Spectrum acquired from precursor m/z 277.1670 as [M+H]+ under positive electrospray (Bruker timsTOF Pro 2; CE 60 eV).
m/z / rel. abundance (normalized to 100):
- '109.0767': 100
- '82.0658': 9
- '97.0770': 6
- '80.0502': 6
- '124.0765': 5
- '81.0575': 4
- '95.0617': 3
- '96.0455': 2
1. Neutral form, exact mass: 276.1586
2. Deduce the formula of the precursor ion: C14H21N4O2+
3. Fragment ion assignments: 124.0765 C7H10NO+, 109.0767 C6H9N2+, 97.0770 C5H9N2+, 82.0658 C5H8N+, 81.0575 C5H7N+, 80.0502 C5H6N+
4. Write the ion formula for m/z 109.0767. C6H9N2+
5. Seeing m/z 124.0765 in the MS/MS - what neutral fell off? C7H11N3O
6. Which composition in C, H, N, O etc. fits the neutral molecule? C14H20N4O2
7. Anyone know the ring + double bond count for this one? 7
8. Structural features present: amide; pyrazole
9. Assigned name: 5-tert-butyl-N-[(1,5-dimethyl-1H-pyrazol-4-yl)methyl]-1,3-oxazole-4-carboxamide
10. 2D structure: C(C)(C)(C)c1ocnc1C(=O)NCc1cnn(C)c1C
